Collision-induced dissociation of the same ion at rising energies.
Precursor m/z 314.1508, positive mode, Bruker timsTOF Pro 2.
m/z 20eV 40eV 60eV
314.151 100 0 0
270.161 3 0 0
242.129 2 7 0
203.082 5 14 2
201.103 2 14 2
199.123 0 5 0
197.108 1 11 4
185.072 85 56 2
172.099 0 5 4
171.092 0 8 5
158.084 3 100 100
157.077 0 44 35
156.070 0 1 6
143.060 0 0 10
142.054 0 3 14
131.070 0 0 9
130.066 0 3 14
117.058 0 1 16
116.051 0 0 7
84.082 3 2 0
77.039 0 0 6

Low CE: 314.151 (C17H20N3O3+) most intense. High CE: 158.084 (C10H10N2+) most intense.
ADDUCT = [M+H]+
FRAGMENTS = 185.072 C11H9N2O+, 158.084 C10H10N2+, 157.077 C10H9N2+, 142.054 C9H6N2+
FORMULA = C17H19N3O3
SMILES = Cc1nc2ccc(C(=O)N(C3CC3)C(C)C(=O)O)cc2nc1C
NAME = 2-[N-cyclopropyl-1-(2,3-dimethylquinoxalin-6-yl)formamido]propanoic acid
